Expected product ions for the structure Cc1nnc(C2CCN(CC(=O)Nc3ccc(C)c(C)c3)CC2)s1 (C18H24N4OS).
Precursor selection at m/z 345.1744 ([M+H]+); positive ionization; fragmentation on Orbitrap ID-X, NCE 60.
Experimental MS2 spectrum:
Strong | 96.0806
Medium | 91.0543,153.0480,196.0903
